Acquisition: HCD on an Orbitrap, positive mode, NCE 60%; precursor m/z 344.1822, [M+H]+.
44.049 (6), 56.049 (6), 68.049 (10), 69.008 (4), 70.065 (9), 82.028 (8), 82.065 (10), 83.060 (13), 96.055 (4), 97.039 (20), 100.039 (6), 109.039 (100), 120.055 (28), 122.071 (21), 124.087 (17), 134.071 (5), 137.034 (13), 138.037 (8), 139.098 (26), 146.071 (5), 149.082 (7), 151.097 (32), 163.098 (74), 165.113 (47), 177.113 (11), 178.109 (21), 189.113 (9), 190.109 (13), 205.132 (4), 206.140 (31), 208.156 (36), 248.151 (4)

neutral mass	343.1757
formula	C16H21N7O2
rdbe	10
smiles	CN(C)c1ccc(N2CCN(C(=O)COc3ncccn3)CC2)nn1
